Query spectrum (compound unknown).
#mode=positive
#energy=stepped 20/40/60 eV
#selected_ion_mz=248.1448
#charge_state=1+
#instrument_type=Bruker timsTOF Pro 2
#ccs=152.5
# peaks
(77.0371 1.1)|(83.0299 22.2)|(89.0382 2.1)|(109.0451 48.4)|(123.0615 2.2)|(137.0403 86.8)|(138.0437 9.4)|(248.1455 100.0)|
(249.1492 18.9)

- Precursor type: [M+H-NH3]+
- Which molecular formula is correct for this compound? C15H21FN2O
- Annotation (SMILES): Cc1ccc(F)c(C(=O)N2CCCC(C)C2CN)c1
